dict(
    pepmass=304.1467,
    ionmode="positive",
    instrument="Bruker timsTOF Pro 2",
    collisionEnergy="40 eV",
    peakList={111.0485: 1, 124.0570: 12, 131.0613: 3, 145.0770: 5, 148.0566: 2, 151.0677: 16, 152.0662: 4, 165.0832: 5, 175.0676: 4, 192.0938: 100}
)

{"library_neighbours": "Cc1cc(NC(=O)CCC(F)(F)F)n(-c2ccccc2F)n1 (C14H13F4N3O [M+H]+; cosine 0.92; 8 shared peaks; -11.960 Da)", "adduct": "[M+H]+", "formula": "C16H18FN3O2", "fragments": "192.0938 C10H11FN3+; 175.0676 C10H8FN2+", "smiles": "Cc1cc(NC(=O)C2CCOCC2)n(-c2ccccc2F)n1"}
